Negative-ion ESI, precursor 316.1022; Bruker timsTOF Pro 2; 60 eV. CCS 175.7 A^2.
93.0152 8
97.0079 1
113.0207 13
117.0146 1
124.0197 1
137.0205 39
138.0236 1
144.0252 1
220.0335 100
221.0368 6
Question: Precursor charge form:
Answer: [M-H]-
Question: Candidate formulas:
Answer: C15H13F2N5O (+2.1 ppm), C16H22Cl2FN (-5.9 ppm), C10H19F3N3O3P (-6.7 ppm), C11H22Cl2FN3O2 (+6.8 ppm), C11H24ClNO5S (+9.8 ppm); 48 CHNOPSFCl formulas within 10 ppm
Question: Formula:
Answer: C15H13F2N5O
Question: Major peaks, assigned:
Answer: 220.0335 C10H4F2N3O-, 113.0207 C6H3F2-
Question: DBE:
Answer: 11
Question: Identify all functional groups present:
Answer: amide; benzene ring; pyrazole; aryl fluoride
Question: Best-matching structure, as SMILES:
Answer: Cc1cc(C(=O)Nc2cc(-c3c(F)cccc3F)[nH]n2)n(C)n1
